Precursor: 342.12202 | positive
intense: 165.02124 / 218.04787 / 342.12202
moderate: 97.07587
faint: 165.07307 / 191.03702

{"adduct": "[M+H]+", "neutral_mass": "341.1156", "candidate_formulas": "C16H15F4N3O (-1.1 ppm), C11H21FN3O6P (-1.3 ppm), C16H16ClN7 (-2.4 ppm), C9H21ClN7O3P (+4.5 ppm); 31 CHNOPSFCl formulas within 5 ppm", "formula": "C16H16ClN7", "smiles": "CCc1nccn1Cc1cn(Cc2cn3cc(Cl)ccc3n2)nn1", "instrument": "Orbitrap ID-X", "collision_energy": "NCE 20"}
